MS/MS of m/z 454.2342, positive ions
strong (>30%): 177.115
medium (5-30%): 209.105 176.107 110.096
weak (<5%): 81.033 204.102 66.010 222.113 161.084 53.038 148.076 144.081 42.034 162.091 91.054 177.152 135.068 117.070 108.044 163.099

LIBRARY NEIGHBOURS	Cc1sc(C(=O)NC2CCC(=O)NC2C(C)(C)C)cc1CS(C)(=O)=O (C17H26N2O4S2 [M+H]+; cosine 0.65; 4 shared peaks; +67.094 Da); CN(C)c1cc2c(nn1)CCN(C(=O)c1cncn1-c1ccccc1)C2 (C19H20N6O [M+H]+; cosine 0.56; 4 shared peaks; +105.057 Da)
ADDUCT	[M+H]+
FORMULA	C25H31N3O5
PRECURSOR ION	C25H32N3O5+
CLASS	Organoheterocyclic compounds > Azoles
SMILES	n1c(-c2cc(C)c(OCC(O)CO)c(CC)c2)noc1-c1cc(OC)nc(C2CCCC2)c1
NAME	Cenerimod
INSTRUMENT	Orbitrap ID-X
COLLISION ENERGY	NCE 60
